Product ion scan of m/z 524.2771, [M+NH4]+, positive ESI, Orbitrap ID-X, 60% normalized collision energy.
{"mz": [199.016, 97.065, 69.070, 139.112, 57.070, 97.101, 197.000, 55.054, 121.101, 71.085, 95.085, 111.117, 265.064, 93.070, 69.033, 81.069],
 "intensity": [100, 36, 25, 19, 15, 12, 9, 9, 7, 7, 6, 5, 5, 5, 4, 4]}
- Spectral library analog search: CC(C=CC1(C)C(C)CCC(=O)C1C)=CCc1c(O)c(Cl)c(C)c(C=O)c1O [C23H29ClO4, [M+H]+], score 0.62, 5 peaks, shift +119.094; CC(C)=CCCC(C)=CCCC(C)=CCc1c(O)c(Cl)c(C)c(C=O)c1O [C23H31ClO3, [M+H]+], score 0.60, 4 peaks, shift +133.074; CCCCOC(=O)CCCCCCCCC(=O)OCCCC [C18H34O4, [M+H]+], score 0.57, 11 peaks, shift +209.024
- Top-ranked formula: C28H39ClO6
- Which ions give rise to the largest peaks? 199.016 C9H8ClO3+; 97.065 C6H9O+; 69.070 C5H9+
- What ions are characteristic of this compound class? 69.070 = prenyl cation; 57.070 = butyl cation
- What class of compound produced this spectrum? Carbonyl compounds
- Annotation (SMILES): CC(=CCc1c(O)c(Cl)c(C)c(C=O)c1O)C(CC1(C)C(C)CCC(=O)C1C)OC(=O)CC(C)C
- Identity: Cylindrol A4
- Occurs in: Thelonectria lucida
